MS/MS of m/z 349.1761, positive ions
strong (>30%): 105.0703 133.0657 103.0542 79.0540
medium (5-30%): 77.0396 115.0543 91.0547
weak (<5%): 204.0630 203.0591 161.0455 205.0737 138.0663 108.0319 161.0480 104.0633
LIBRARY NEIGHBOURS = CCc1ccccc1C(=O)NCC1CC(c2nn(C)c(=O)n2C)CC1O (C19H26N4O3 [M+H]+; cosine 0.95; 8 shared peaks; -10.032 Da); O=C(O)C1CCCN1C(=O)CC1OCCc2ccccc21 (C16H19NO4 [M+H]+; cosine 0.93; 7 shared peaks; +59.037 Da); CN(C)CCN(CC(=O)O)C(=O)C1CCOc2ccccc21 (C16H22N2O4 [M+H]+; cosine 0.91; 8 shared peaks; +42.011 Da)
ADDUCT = [M+H]+
CANDIDATE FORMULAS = C18H24N2O5 (+0.9 ppm), C19H28N2S2 (-1.6 ppm), C14H28F3O4P (+3.1 ppm); 55 CHNOPSFCl formulas within 10 ppm
FORMULA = C18H24N2O5
PRECURSOR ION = C18H25N2O5+
DIAGNOSTIC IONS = 91.0547 = benzyl/tropylium; 77.0396 = phenyl
RDBE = 8
GROUPS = carboxylic acid; amide; benzene ring; morpholine
SMILES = CCc1ccccc1C(=O)N1CCOC(CN(CC(=O)O)C(C)=O)C1
NAME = 2-(N-{[4-(2-ethylbenzoyl)morpholin-2-yl]methyl}acetamido)acetic acid
INSTRUMENT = Bruker timsTOF Pro 2
COLLISION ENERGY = 60 eV
CCS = 179.2
